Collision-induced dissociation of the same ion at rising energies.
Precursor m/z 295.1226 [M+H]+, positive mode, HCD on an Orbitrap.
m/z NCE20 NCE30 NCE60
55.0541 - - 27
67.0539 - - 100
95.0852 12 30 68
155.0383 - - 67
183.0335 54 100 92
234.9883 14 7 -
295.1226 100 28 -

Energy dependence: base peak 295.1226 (C13H19N4O2S+) at low CE -> 67.0539 (C5H7+) at high CE.
{"fragments": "183.0335 C6H7N4OS+; 155.0383 C5H7N4S+; 95.0852 C7H11+; 67.0539 C5H7+; 55.0541 C4H7+", "formula": "C13H18N4O2S", "smiles": "CC1CC(Nc2ncc3c(n2)SCC(=O)N3)CCC1O"}
